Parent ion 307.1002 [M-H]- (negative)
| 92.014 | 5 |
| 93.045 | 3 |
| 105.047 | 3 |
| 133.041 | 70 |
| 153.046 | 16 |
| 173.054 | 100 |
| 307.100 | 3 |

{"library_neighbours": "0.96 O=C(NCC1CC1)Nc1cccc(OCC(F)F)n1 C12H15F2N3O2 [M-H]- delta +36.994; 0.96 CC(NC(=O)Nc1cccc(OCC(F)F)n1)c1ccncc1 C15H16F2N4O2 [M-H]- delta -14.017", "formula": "C14H14F2N4O2", "fragments": "173.054 C7H7F2N2O-, 133.041 C7H5N2O-, 93.045 C5H5N2-, 92.014 C5H2NO-", "rdbe": "9", "smiles": "O(CC(F)F)c1cccc(NC(=O)NCc2ccncc2)n1", "instrument": "Bruker timsTOF Pro 2", "collision_energy": "20 eV", "ccs": "173.1"}
